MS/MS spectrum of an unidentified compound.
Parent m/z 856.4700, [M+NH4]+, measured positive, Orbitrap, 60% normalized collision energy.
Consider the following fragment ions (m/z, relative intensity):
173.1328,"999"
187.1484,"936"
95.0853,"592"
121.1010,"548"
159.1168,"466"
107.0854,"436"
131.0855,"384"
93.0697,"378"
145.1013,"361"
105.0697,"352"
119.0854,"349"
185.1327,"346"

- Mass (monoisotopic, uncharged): 838.4351
- Formula, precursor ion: C43H70NO16+
- Product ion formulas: 187.1484 C14H19+; 173.1328 C13H17+; 159.1168 C12H15+; 121.1010 C9H13+; 95.0853 C7H11+
- Ion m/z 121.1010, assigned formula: C9H13+
- Precursor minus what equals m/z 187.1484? C29H51NO16
- Candidate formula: C43H66O16
- DBE: 11
- What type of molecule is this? Terpene glycosides
- What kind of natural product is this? Terpenoids / Triterpenoids / Oleanane triterpenoids
- Contained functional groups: carboxylic acid; ester; alcohol; methoxy; glycoside
- Which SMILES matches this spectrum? C1CC2(C)C(CCC3(C)C2CC=C2C4CC(C)(C(=O)OC)CCC4(C(=O)OC4OC(CO)C(O)C(O)C4O)CCC23C)C(C)(C)C1OC1OC(C(=O)O)C(O)C(O)C1O
- Which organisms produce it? Talinum fruticosum, Chenopodium quinoa
